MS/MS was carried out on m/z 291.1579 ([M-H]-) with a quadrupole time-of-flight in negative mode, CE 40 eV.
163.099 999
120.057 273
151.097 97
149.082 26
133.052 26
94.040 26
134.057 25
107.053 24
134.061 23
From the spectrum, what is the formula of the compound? C13H20N6O2. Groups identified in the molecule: amide, lactam, tertiary amine, piperidine, piperazine. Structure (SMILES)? O=C1CN(C(=O)CN2CCC(c3nnc[nH]3)CC2)CCN1. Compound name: 4-{2-[4-(4H-1,2,4-triazol-3-yl)piperidin-1-yl]acetyl}piperazin-2-one.
